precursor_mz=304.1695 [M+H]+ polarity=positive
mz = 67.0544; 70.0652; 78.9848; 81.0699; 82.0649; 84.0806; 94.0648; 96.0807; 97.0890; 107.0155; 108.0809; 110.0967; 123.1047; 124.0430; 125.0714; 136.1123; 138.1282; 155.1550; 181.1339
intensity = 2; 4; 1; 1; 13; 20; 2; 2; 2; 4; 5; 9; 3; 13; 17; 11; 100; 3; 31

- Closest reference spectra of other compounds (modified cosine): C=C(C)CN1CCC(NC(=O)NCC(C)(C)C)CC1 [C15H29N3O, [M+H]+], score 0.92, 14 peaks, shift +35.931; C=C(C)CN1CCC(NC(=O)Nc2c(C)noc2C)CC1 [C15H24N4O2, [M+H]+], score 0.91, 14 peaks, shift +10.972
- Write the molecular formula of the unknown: C13H25N3O3S
- Which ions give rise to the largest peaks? 181.1339 C10H17N2O+; 138.1282 C9H16N+; 84.0806 C5H10N+
- Lost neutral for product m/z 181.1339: C3H9NO2S
- Signature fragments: 84.0806 = tetrahydropyridinium (piperidine type)
- Note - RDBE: 3
- Substructures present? sulfone, tertiary amine, urea, piperidine
- Inferred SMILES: C=C(C)CN1CCC(NC(=O)NCCS(C)(=O)=O)CC1
- Which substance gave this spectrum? 3-(2-methanesulfonylethyl)-1-[1-(2-methylprop-2-en-1-yl)piperidin-4-yl]urea
- Which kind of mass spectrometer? Bruker timsTOF Pro 2
- CE: 40 eV
- CCS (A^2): 164.6
